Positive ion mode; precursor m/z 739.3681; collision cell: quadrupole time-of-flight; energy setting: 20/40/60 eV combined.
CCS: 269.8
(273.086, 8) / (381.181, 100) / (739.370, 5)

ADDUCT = [2M+Na]+
FORMULA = C20H26N2O4
FRAGMENTS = 273.086 C12H14N2NaO4+
SMILES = O=C1C2C3CCC(O3)C2C(=O)N1CCC(=O)N1CC(C2CC2)C1C1CC1
